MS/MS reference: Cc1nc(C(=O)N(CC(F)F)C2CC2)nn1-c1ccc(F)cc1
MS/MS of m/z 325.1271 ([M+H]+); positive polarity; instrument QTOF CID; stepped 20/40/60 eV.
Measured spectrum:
83.030:11 95.030:8 123.036:2 135.036:32 204.058:100[C10H7FN3O+] 222.068:5[C13H8N3O+] 262.049:3 325.128:15[C15H16F3N4O+]
